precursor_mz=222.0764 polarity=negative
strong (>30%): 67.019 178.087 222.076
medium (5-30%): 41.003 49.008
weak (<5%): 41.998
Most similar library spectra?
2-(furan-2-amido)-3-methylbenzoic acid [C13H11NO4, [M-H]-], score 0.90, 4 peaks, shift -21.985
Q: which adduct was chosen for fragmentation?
[M-H]-
Formula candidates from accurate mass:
C6H14ClN5O2 (+0.3 ppm), C9H15F2NOS (-2.5 ppm), C12H14FNS (+2.6 ppm), C11H13NO4 (-3.5 ppm)
Empirical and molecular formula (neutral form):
C11H13NO4
Peak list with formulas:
178.087 C10H12NO2-; 67.019 C4H3O-; 49.008 C4H-; 41.003 C2HO-
Do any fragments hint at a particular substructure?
41.998 = cyanate
Structure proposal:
O=C(O)C1CCCN(C(=O)c2ccco2)C1
Which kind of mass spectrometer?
Orbitrap ID-X, MSn scans merged into one pseudo-MS2
Energy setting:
merged NCE 20/30/40/60
